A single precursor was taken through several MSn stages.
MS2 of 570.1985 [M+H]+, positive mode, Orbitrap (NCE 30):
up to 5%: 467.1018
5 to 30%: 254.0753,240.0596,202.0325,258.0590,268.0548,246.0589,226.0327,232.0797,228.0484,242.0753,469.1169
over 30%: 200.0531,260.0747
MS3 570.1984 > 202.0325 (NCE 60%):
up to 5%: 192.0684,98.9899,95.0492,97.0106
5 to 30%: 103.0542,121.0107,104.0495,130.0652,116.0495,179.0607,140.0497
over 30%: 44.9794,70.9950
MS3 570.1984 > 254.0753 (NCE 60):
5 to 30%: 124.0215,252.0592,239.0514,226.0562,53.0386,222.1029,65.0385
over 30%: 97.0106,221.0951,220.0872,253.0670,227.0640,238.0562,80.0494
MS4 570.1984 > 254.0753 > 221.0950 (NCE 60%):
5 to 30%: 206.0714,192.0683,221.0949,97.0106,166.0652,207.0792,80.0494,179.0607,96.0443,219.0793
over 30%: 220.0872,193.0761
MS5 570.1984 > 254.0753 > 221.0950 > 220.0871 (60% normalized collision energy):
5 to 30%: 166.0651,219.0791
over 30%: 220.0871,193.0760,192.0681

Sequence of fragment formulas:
C31H32N5O2S2+ -(C20H24N4OS)-> C11H8NOS+
C31H32N5O2S2+ -(C17H20N2O2S)-> C14H12N3S+ -(HS)-> C14H11N3+ -(H)-> C14H10N3+
Molecular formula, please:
C31H31N5O2S2
Chemical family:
Benzenoids > Benzene and substituted derivatives > Anilides
Propose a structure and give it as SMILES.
COCCCc1sc(-c2ccccc2)nc1C(=O)Nc1ccccc1-c1nc2cc(CN3CCCC3)cnc2s1
